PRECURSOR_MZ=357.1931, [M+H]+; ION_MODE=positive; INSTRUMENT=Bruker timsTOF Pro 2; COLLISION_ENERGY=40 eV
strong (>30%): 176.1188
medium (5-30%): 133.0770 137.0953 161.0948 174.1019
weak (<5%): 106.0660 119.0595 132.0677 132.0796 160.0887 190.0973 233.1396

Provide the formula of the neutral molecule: C19H24N4O3. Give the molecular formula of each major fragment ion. 176.1188 C10H14N3+; 174.1019 C10H12N3+; 133.0770 C8H9N2+. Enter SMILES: COc1ccccc1OCC(=O)N1CCCC1c1ccc(N(C)C)nn1.
